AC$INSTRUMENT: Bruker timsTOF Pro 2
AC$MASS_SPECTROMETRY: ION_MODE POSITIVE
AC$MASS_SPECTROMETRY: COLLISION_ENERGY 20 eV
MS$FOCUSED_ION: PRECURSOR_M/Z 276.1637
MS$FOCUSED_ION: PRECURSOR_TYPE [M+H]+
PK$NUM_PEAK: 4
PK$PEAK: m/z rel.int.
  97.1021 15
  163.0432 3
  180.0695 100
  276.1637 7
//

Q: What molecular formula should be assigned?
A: C13H25NO3S
Q: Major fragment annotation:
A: 180.0695 C6H14NO3S+, 163.0432 C6H11O3S+, 97.1021 C7H13+
Q: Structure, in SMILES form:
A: CC(C)CS(=O)(=O)CC(=O)NC1CCC(C)CC1
